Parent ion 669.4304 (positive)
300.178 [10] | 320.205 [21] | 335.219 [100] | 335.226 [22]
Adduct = [2M+H]+
Formula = C16H26N6O2
Fragments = 335.219 C16H27N6O2+
Instrument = Bruker timsTOF Pro 2
Collision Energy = 20 eV
Ccs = 248.2
